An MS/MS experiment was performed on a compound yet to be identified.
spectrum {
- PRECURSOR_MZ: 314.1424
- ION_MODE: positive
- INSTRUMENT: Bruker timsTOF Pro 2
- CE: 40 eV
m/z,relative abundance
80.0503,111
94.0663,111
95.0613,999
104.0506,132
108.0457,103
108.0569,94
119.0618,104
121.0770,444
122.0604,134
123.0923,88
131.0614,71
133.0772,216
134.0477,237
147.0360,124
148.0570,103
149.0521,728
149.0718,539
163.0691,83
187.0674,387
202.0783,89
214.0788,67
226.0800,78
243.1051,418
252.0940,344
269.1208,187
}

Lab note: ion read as [M+H]+, so M = 314.1424 - 1.0073 = 313.1351 Da.
Taking C16H16FN5O from the 33 candidates at 10 ppm (+3.9 ppm error, RDBE 11).
Reading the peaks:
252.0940 C15H11FN3+, loss of CH6N2O
243.1051 C13H12FN4+, loss of C3H5NO
187.0674 C11H8FN2+, loss of C5H9N3O
149.0718 C8H9N2O+, loss of C8H8FN3
149.0521 C8H6FN2+, loss of C8H11N3O
These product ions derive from Cn1cc(C2CN(c3cccc(F)c3C#N)CC2C(N)=O)cn1, molecular formula C16H16FN5O.
